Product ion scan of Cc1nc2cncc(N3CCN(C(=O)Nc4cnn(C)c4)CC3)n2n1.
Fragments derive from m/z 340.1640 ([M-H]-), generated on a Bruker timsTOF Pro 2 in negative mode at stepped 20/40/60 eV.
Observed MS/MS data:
217.1208(100); 147.0553(16); 148.0626(12); 120.0438(4); 133.0518(2).
Collision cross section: 191.1
